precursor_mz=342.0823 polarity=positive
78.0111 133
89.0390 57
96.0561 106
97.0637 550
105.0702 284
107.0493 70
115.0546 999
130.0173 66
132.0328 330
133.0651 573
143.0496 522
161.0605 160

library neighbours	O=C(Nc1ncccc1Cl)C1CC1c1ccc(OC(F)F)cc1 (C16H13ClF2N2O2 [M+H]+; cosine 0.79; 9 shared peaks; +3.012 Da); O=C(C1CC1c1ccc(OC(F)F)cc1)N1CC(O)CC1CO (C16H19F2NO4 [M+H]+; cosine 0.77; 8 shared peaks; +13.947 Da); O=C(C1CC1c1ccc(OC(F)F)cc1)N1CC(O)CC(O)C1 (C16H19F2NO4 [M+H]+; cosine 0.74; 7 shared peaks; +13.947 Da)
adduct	[M+H]+
formula	C15H14ClF2N3O2
fragments	161.0605 C10H9O2+; 143.0496 C10H7O+; 133.0651 C9H9O+; 132.0328 C4H7ClN3+; 115.0546 C9H7+; 107.0493 C7H7O+; 105.0702 C8H9+; 96.0561 C4H6N3+
smiles	Cn1cc(Cl)c(NC(=O)C2CC2c2ccc(OC(F)F)cc2)n1
instrument	Bruker timsTOF Pro 2
collision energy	60 eV
ccs	183.3
